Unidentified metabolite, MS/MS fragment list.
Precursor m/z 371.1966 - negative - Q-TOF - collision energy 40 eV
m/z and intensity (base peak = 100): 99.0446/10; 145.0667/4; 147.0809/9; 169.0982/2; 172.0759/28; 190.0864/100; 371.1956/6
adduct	[M-H]-
formula	C21H28N2O4
smiles	c12cc(C(=O)N3CCCC(C(=O)N4CCOCC4)C3)c(O)cc1CCCC2
